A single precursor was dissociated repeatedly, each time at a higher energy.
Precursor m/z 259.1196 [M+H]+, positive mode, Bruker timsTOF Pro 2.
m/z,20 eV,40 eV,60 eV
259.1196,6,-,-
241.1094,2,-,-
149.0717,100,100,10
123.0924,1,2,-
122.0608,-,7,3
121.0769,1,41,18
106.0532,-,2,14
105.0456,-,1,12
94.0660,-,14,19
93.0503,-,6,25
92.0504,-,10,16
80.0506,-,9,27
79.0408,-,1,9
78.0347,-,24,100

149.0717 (C8H9N2O+) rules the low-energy spectrum, and 78.0347 (C5H4N+) rules the high-energy one.
Interpreted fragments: 149.0717 C8H9N2O+, 121.0769 C7H9N2+, 106.0532 C6H6N2+, 105.0456 C6H5N2+, 92.0504 C6H6N+, 80.0506 C5H6N+, 78.0347 C5H4N+
What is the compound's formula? C13H14N4O2
Annotation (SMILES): CN(C)c1ncccc1C(=O)Nc1ncccc1O
